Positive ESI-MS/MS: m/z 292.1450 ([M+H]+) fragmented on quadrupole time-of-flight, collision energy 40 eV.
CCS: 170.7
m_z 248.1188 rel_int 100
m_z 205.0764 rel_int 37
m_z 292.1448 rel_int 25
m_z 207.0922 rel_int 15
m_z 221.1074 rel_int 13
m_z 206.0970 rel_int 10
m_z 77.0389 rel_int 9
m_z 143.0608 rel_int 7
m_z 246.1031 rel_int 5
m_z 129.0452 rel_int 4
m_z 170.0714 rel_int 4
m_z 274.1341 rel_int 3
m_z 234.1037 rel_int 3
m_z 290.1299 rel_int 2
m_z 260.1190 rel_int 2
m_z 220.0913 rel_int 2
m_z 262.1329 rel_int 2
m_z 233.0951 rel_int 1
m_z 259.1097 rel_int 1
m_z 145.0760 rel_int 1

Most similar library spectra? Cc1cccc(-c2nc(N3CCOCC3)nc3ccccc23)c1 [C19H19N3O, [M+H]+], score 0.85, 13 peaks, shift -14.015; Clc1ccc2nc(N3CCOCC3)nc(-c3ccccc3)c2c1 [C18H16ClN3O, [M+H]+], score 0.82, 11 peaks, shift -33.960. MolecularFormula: C18H17N3O. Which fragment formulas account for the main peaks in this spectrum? 248.1188 C16H14N3+, 207.0922 C14H11N2+, 205.0764 C14H9N2+. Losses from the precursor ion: C4H9NO (morpholine) to 205.0764. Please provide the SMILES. c1ccc(-c2nc(N3CCOCC3)nc3ccccc23)cc1. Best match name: 2-(morpholin-4-yl)-4-phenylquinazoline.
